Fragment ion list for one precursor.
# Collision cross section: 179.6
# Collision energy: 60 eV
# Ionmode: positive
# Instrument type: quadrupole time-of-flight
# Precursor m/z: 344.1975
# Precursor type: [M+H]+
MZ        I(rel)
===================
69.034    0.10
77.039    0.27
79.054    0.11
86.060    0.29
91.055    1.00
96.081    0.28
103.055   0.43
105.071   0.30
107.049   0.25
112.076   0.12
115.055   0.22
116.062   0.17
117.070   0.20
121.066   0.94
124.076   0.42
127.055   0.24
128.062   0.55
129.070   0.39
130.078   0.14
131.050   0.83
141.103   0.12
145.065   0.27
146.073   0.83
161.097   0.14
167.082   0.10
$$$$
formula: C19H25N3O3
smiles: COc1cccc(C2CC2CNC(=O)N2CC(N3CCCC3=O)C2)c1
name: rac-N-{[(1R,2R)-2-(3-methoxyphenyl)cyclopropyl]methyl}-3-(2-oxopyrrolidin-1-yl)azetidine-1-carboxamide
